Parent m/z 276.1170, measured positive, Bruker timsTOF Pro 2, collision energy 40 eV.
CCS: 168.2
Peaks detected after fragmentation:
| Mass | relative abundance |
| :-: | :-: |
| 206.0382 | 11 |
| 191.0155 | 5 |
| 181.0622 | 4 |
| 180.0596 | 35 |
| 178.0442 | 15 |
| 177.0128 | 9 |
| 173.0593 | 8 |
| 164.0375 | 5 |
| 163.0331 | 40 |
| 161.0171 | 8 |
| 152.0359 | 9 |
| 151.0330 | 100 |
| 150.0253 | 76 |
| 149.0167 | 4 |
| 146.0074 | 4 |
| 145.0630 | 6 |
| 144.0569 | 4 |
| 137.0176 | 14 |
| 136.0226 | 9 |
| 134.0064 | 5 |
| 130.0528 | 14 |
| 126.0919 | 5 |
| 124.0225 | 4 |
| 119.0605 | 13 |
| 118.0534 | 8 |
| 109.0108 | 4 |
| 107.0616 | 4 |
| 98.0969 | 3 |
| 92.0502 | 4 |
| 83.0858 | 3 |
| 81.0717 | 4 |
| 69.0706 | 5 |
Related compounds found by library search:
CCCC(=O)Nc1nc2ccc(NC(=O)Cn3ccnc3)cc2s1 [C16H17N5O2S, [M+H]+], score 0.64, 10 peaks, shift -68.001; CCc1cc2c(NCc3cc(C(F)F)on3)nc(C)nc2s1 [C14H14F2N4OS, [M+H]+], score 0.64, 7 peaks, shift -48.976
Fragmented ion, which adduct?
[M+H]+
Molecular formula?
C14H17N3OS
Ion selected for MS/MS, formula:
C14H18N3OS+
Assign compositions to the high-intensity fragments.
206.0382 C9H8N3OS+; 180.0596 C8H10N3S+; 178.0442 C8H8N3S+; 163.0331 C8H7N2S+; 151.0330 C7H7N2S+; 150.0253 C7H6N2S+; 137.0176 C6H5N2S+; 136.0226 C7H6NS+
Double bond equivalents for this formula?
8
Annotated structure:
CC(C(=O)N1CCc2c(sc(N)c2C#N)C1)C1CC1
So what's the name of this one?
2-amino-6-(2-cyclopropylpropanoyl)-4H,5H,6H,7H-thieno[2,3-c]pyridine-3-carbonitrile
